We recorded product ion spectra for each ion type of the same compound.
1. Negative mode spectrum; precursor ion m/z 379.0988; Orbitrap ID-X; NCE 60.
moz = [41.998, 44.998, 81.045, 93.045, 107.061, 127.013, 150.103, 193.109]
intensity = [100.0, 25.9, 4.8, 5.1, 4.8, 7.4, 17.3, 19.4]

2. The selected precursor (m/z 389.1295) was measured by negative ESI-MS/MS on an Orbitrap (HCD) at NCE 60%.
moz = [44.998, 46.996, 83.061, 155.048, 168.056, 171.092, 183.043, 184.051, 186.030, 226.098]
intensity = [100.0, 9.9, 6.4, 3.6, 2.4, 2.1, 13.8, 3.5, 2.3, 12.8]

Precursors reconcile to 344.1294 from 379.0988 as [M+Cl]-, 344.1313 from 389.1295 as [M+HCOO]-.
Based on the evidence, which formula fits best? C17H20N4O2S
Write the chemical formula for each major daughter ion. from the [M+Cl]- precursor, 41.998 CNO-
Proposed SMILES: CSCCNC(=O)c1cc(-c2ccco2)nc2c1cnn2C(C)C
